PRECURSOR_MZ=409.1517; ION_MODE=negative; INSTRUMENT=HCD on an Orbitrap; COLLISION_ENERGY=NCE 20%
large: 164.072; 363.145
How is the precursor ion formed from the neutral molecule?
[M+HCOO]-
Possible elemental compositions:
C20H20N4O3 (-0.1 ppm), C11H22FN8O3P (-0.4 ppm), C10H18F2N10O3 (+1.0 ppm), C15H23F3N4OS (-2.7 ppm), C15H29ClF3O2P (-3.0 ppm); 40 CHNOPSFCl formulas within 5 ppm
Molecular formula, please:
C20H20N4O3
Q: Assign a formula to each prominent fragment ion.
363.145 C20H19N4O3-, 164.072 C9H10NO2-
Can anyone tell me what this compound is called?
Ethyl 4-((4-pyrazol-1-ylphenyl)methylcarbamoylamino)benzoate
Structure, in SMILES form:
CCOC(=O)c1ccc(NC(=O)NCc2ccc(-n3cccn3)cc2)cc1
